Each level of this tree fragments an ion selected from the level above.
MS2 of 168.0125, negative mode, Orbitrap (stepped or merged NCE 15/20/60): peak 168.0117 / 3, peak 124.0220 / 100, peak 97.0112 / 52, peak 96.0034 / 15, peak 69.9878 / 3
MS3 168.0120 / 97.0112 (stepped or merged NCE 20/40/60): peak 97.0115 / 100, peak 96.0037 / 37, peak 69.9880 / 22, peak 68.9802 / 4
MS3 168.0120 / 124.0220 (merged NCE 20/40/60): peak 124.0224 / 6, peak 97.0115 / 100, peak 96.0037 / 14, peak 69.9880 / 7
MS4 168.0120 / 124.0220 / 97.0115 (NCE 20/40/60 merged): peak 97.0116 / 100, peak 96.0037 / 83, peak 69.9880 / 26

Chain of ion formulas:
C7H6NO2S-, minus CO2 gives C6H6NS-, minus CHN gives C5H5S-
{"adduct": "[M-H]-", "formula": "C7H7NO2S", "smiles": "O=C(O)c1scnc1C1CC1", "name": "4-cyclopropyl-1,3-thiazole-5-carboxylic acid"}
